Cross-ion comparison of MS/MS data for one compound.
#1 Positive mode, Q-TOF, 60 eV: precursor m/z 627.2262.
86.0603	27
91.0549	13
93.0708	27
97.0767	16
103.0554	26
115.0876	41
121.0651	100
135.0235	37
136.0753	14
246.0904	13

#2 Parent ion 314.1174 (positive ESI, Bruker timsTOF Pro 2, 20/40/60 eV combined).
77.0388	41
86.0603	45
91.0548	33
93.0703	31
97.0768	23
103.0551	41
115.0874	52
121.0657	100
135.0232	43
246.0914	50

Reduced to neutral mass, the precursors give 313.1095 from 627.2262 as [2M+H]+, 313.1101 from 314.1174 as [M+H]+.
1. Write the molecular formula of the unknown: C13H19N3O4S
2. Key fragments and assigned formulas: from the [M+H]+ precursor, 246.0914 C9H16N3O3S+, 121.0657 C8H9O+, 115.0874 C5H11N2O+, 103.0551 C8H7+, 86.0603 C4H8NO+
3. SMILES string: c1ccoc1C1CCCN1S(=O)(=O)N1CCNC(=O)CC1
